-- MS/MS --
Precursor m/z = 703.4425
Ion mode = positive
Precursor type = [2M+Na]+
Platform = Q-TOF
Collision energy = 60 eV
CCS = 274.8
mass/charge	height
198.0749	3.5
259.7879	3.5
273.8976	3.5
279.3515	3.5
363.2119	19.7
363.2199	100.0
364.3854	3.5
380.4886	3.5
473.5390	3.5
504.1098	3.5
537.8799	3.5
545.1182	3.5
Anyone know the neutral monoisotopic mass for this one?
340.2263
Formula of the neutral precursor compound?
C20H28N4O
